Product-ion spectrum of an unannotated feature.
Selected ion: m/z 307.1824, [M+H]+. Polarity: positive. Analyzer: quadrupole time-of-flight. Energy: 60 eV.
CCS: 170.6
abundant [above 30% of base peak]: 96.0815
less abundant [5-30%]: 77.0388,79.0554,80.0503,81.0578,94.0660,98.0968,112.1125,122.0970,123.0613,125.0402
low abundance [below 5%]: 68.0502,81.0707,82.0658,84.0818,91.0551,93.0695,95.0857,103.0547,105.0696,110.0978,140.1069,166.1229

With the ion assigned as [M+H]+, the free molecule has mass 307.1824 - 1.0073 = 306.1751.
Of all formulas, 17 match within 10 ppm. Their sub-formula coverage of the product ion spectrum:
C17H23FN2O2 +2.5 ppm, 100%
C20H22N2O +6.2 ppm, 97%
C10H20F2N8O +7.5 ppm, 98%
C12H21F3N6 -9.3 ppm, 95%
Selected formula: C17H23FN2O2 (error +2.5 ppm, RDBE 7).
Taking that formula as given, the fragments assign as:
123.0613 C8H8F+, loss of C9H16N2O2
122.0970 C8H12N+, loss of C9H12FNO2
98.0968 C6H12N+, loss of C11H12FNO2
96.0815 C6H10N+, loss of C11H14FNO2
77.0388 C6H5+, loss of C11H19FN2O2; phenyl
Product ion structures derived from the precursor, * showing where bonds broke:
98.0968 *C1CCCNCC1
96.0815 *C1CCCNCC1
Answer: C17H23FN2O2, O=C(CC1CCCNCC1)N1CCOc2cc(F)ccc2C1
